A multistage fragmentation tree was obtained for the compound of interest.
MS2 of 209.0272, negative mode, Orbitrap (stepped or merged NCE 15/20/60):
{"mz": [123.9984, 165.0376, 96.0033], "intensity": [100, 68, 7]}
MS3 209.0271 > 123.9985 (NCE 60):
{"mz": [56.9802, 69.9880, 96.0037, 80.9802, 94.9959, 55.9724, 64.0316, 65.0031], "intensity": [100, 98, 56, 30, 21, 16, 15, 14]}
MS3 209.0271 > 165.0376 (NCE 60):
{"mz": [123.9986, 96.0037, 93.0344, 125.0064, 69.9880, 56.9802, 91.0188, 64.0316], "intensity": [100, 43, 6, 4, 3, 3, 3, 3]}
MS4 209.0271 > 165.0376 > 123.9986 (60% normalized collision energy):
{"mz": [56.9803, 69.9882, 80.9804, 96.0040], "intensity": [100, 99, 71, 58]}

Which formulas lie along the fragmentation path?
C10H9O3S- -(C4H5O2)-> C6H4OS-
C10H9O3S- -(CO2)-> C9H9OS- -(C3H5)-> C6H4OS-
1. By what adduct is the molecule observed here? [M-H]-
2. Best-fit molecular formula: C10H10O3S
3. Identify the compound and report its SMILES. O=C(O)CC1CSc2ccccc2O1
